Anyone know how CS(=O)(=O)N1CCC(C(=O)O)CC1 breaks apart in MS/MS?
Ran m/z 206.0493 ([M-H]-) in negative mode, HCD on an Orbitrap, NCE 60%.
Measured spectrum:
63.962 100% O2S-; 64.970 7% HO2S-; 78.973 11% HNO2S-; 78.985 58% CH3O2S-; 93.996 30% CH4NO2S-; 128.071 27% C6H10NO2-
